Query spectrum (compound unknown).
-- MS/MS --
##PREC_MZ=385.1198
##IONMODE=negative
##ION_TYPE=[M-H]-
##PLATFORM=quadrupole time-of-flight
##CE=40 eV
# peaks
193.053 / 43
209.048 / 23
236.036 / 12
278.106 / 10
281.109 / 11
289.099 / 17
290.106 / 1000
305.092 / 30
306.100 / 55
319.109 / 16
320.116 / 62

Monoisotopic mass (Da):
386.1278
m/z 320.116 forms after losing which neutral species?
CH2FO2
Molecular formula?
C20H19FN2O5
Unsaturation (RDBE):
12
Suggested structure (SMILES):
O(C)c1ccc(C(=O)N2CCCC2)cc1NC(=O)c1ccc(C(=O)O)cc1F
